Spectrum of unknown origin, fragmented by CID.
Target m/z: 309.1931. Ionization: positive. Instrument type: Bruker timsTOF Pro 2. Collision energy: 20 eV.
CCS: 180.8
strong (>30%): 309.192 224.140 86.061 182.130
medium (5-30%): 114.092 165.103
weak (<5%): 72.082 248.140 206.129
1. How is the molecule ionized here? [M+H]+
2. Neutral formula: C15H24N4O3
3. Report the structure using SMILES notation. C1CC1c1noc(C(NC(=O)CC2COCCN2)C(C)C)n1
4. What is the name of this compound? N-[1-(3-cyclopropyl-1,2,4-oxadiazol-5-yl)-2-methylpropyl]-2-(morpholin-3-yl)acetamide
